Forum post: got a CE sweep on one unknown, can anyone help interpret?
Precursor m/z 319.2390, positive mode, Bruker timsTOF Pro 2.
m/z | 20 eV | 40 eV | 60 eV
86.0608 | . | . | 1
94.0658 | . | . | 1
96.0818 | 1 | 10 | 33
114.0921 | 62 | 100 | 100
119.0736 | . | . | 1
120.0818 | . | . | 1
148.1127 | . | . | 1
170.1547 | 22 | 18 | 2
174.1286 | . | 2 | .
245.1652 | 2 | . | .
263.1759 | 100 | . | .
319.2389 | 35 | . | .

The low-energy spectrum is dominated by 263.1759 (C15H23N2O2+), the high-energy spectrum by 114.0921 (C6H12NO+).
1. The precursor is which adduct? [M+H]+
2. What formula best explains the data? C19H30N2O2
3. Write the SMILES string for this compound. CCc1ccc(NC(=O)C(C)N2CCC(OC(C)(C)C)C2)cc1
